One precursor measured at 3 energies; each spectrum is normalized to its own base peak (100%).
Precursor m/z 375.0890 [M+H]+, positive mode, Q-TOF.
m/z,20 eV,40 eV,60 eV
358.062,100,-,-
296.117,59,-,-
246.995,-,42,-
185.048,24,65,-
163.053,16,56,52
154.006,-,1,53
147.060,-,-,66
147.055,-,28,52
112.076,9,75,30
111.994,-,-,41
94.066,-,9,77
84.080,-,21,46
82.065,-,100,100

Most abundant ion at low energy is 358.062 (C14H17ClN3O4S+); at high energy it is 82.065 (C5H8N+).
Note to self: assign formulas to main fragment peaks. 358.062 C14H17ClN3O4S+, 296.117 C14H19ClN3O2+, 185.048 C8H10ClN2O+, 163.053 C5H11N2O2S+, 147.060 C5H11N2OS+, 147.055 C8H7N2O+, 112.076 C6H10NO+, 94.066 C6H8N+
Formula: C14H19ClN4O4S
Output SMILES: CNC(=O)c1cc(NC(=O)C2CCN(S(N)(=O)=O)CC2)ccc1Cl
